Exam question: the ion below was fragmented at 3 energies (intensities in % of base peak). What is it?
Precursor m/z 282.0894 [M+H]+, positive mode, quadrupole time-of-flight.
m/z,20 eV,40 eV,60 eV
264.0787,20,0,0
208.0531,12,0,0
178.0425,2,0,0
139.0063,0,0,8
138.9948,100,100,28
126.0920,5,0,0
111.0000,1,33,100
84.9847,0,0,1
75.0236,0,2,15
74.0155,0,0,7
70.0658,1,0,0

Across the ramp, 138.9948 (C7H4ClO+) is the base peak at the low end and 111.0000 (C6H4Cl+) at the high end.
FRAGMENTS	264.0787 C14H15ClNO2+; 208.0531 C11H11ClNO+; 138.9948 C7H4ClO+; 111.0000 C6H4Cl+; 75.0236 C6H3+
FORMULA	C14H16ClNO3
SMILES	CC(CN(C(=O)c1ccccc1Cl)C1CC1)C(=O)O
